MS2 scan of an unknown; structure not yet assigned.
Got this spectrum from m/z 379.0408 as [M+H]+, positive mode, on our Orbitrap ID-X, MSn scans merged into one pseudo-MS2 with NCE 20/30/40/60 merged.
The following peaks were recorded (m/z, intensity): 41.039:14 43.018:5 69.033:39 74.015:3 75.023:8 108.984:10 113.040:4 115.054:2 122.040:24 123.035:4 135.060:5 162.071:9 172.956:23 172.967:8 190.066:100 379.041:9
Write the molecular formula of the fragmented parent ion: C18H14Cl2FN2O2+. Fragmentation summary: 190.066 C11H9FNO+, 172.956 C7H3Cl2O+, 162.071 C10H9FN+, 108.984 C6H2Cl+, 75.023 C6H3+. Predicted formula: C18H13Cl2FN2O2. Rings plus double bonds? 12. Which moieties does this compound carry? amide, benzene ring, aryl fluoride, aryl chloride. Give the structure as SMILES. O=C(NCCc1coc(-c2ccc(F)cc2)n1)c1cccc(Cl)c1Cl.
